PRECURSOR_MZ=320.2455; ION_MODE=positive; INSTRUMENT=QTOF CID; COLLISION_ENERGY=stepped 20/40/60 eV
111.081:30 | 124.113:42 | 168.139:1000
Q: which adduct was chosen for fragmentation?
[M+H]+
Elemental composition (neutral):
C17H29N5O
Can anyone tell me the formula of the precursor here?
C17H30N5O+
Molecular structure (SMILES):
CC(c1nnnn1C1CCCCC1)N1CCC2OCCCC2C1
Exam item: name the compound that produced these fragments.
1-cyclohexyl-5-(1-{octahydro-2H-pyrano[3,2-c]pyridin-6-yl}ethyl)-1H-1,2,3,4-tetrazole
